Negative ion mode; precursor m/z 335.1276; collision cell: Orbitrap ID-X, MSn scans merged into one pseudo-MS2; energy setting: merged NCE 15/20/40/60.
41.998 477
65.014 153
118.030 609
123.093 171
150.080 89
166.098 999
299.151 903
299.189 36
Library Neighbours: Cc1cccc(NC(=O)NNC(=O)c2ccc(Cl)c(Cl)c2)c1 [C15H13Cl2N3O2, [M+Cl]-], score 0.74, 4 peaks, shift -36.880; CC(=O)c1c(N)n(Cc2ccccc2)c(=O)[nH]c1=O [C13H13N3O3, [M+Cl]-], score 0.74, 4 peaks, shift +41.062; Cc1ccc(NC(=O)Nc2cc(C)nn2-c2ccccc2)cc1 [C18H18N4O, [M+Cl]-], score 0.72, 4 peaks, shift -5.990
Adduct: [M+Cl]-
Neutral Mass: 300.1586
Formula: C16H20N4O2
Fragments: 299.151 C16H19N4O2-; 166.098 C8H12N3O-; 123.093 C7H11N2-; 118.030 C7H4NO-; 65.014 C3HN2-; 41.998 CNO-
Smiles: COc1ccc(C=NNC(=O)c2cc(C(C)(C)C)[nH]n2)cc1
